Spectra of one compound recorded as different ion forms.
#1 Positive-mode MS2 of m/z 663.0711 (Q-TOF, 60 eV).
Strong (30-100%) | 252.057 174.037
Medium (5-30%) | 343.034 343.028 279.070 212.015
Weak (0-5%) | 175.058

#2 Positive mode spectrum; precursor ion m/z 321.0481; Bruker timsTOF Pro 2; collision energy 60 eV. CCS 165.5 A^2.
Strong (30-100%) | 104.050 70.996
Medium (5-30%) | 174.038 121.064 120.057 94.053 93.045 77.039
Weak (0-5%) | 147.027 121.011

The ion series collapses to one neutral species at 320.0409 from 663.0711 as [2M+Na]+; 320.0408 from 321.0481 as [M+H]+.
Formula	C13H12N4O2S2
Fragments	from the [2M+Na]+ precursor, 174.037 C10H8NS+
Smiles	Cn1cnnc1S(=O)(=O)Cc1csc(-c2ccccc2)n1
